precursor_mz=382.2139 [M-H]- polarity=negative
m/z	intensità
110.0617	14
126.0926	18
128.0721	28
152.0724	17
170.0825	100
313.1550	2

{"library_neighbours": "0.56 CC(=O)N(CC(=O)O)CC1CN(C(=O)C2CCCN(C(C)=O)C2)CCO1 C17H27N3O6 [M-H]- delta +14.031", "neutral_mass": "383.2209", "formula": "C22H29N3O3", "groups": "amide, benzene ring, indole, morpholine, pyrrolidine", "smiles": "Cc1ccc2[nH]cc(CCC(=O)N3CC(C)C(C(=O)N4CCOCC4)C3)c2c1", "instrument": "Bruker timsTOF Pro 2", "collision_energy": "40 eV", "ccs": "185.1"}
